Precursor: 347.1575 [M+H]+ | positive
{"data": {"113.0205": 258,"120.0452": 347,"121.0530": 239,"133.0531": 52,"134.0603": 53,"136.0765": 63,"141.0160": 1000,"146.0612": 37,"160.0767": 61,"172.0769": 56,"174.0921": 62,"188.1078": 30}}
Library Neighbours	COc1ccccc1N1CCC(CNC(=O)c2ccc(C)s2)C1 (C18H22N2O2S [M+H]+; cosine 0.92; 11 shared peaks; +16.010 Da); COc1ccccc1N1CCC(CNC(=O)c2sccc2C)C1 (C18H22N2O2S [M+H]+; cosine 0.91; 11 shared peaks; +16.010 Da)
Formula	C19H20F2N2O2
Groups	amide, methoxy, aniline nitrogen, benzene ring, pyrrolidine, aryl fluoride
Smiles	COc1ccccc1N1CCC(CNC(=O)c2ccc(F)cc2F)C1
Instrument	Bruker timsTOF Pro 2
Collision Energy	60 eV
Ccs	178.9
